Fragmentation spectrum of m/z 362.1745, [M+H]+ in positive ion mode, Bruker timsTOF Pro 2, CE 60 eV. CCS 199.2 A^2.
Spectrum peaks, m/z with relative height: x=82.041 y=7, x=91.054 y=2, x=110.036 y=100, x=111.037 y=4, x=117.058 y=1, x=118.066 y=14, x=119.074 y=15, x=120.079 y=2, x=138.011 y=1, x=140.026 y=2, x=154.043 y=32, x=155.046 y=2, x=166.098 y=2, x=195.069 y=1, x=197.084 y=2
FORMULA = C18H24ClN5O
GROUPS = aniline nitrogen; urea; benzene ring; piperazine; pyrazole; aryl chloride
SMILES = CC(C)Cn1cc(NC(=O)N2CCN(c3ccccc3Cl)CC2)cn1
NAME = 4-(2-chlorophenyl)-N-[1-(2-methylpropyl)-1H-pyrazol-4-yl]piperazine-1-carboxamide
